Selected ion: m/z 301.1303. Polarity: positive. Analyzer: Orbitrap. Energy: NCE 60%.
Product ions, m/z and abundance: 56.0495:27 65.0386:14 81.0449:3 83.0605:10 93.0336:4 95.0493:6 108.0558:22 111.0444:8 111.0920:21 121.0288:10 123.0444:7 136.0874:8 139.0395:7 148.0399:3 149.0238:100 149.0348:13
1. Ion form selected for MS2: [M+H]+
2. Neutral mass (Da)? 300.1222
3. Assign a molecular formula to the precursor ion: C15H17N4O3+
4. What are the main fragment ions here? 149.0238 C8H5O3+; 111.0920 C6H11N2+; 108.0558 C5H6N3+
5. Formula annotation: C15H16N4O3
6. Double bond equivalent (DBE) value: 10
7. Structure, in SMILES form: CCn1cc(C=NNC(=O)c2ccc3c(c2)OCO3)c(C)n1
